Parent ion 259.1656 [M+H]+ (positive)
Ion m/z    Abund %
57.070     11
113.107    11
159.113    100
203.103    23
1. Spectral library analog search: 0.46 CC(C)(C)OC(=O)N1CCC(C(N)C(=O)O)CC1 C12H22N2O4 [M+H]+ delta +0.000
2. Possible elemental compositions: C12H22N2O4 (+1.4 ppm), C13H18N6 (-3.8 ppm), C15H21F3 (-4.7 ppm)
3. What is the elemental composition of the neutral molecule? C12H22N2O4
4. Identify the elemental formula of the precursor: C12H23N2O4+
5. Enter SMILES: CC(C(=O)O)N1CCN(C(=O)OC(C)(C)C)CC1
6. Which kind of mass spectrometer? Orbitrap ID-X
7. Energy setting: NCE 20
